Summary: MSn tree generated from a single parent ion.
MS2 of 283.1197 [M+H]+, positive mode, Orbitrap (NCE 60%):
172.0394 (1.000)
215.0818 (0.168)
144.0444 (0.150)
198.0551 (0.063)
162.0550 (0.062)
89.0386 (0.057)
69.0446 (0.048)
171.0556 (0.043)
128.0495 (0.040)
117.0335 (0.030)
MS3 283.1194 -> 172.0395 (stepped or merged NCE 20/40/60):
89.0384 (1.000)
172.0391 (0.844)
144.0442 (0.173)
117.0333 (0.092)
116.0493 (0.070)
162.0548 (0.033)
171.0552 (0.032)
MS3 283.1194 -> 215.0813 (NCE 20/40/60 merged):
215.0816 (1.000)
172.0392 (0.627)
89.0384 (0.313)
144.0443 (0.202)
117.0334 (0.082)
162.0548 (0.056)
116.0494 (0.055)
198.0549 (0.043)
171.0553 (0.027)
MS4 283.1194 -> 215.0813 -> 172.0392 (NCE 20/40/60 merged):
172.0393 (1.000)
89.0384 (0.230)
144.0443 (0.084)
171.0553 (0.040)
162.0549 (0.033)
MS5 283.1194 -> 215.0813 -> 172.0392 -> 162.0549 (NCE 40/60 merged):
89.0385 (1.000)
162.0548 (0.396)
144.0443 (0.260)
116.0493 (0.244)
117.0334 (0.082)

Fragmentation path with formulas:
C15H15N4O2+ -(C5H9N3)-> C10H6NO2+
C15H15N4O2+ -(C3H4N2)-> C12H11N2O2+ -(C2H5N)-> C10H6NO2+
{"formula": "C15H14N4O2", "name": "EiM08-40244", "smiles": "O=C(NCCn1ccnc1)c1c[nH]c(=O)c2ccccc12"}
